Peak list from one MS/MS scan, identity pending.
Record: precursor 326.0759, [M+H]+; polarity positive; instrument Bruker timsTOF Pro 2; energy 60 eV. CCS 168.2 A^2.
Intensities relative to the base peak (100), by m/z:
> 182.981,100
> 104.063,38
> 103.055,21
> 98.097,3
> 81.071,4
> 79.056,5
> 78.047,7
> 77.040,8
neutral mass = 325.0677
precursor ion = C15H21BrNO2+
fragments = 182.981 C8H8Br+; 104.063 C8H8+; 103.055 C8H7+
diagnostic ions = 77.040 = phenyl
formula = C15H20BrNO2
rdbe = 6
groups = amide, alcohol, benzene ring, pyrrolidine, aryl bromide
smiles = C1CC(O)C(C)(C)N1C(=O)Cc1cccc(Br)c1C
